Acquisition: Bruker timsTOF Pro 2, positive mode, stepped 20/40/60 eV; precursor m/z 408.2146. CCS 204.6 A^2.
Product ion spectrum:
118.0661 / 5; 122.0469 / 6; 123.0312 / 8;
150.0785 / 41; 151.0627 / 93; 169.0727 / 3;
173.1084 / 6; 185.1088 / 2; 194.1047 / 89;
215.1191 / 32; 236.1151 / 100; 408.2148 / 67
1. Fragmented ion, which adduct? [M+H]+
2. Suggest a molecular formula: C21H25N7O2
3. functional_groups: amide; aniline nitrogen; benzene ring; morpholine; pyrazole
4. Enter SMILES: n12nc(C(=O)N3CCOCC3c3c(C)nn(-c4ccccc4)c3C)nc1NCCC2
